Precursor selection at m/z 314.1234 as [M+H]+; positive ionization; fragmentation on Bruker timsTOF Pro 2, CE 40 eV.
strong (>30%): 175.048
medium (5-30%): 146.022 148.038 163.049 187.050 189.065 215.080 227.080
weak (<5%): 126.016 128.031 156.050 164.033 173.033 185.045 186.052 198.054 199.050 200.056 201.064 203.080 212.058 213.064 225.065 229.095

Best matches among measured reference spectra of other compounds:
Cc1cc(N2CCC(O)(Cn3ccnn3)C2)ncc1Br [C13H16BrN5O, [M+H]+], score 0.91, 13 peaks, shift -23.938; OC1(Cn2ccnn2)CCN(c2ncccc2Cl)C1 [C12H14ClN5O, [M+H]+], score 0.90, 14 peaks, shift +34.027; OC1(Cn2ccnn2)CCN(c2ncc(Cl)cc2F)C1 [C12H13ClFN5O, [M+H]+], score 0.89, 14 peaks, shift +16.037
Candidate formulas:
C15H23NO2S2 (-2.9 ppm), C13H14F3N5O (+3.4 ppm), C7H16F5N5O3 (-3.9 ppm), C8H17F2N7O2S (+9.2 ppm); 37 CHNOPSFCl formulas within 10 ppm
Predicted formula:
C13H14F3N5O
Proposed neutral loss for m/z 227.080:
C2H5N3O
Key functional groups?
alcohol, pyridine, pyrrolidine, trifluoromethyl
SMILES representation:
OC1(Cn2ccnn2)CCN(c2ccc(C(F)(F)F)cn2)C1
